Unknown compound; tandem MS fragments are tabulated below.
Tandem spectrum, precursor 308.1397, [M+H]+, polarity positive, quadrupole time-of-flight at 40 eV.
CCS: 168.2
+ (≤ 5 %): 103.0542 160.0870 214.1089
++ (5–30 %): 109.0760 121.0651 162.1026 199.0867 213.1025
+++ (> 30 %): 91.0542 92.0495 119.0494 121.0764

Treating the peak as [M+H]+ leaves a neutral of 308.1397 - 1.0073 = 307.1324 Da.
With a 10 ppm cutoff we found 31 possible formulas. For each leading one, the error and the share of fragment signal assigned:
C18H17N3O2 +1.1 ppm, 99%
C8H15F2N9O2 +2.4 ppm, 100%
C13H18ClN7 +3.9 ppm, 100%
Although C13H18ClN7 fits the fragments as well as C18H17N3O2 does, the formula is C18H17N3O2 (+1.1 ppm, RDBE 12).
Product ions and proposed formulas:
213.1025 C13H13N2O+, loss of C5H5NO
199.0867 C12H11N2O+, loss of C6H7NO
162.1026 C9H12N3+, loss of C9H6O2
121.0764 C7H9N2+, loss of C11H9NO2
121.0651 C8H9O+, loss of C10H9N3O
119.0494 C8H7O+, loss of C10H11N3O
109.0760 C6H9N2+, loss of C12H9NO2
92.0495 C6H6N+, loss of C12H12N2O2
91.0542 C7H7+, loss of C11H11N3O2; benzyl/tropylium
Fragments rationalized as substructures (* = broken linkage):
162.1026 *N(CCC#N)Cc1ccccn1
121.0764 *CN(*)Cc1ccccn1
121.0651 *C1Cc2ccccc2O1
119.0494 *C1Cc2ccccc2O1
Our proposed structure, c1cccc2c1CC(C(=O)N(CCC#N)Cc1ccccn1)O2, matches the formula C18H17N3O2.
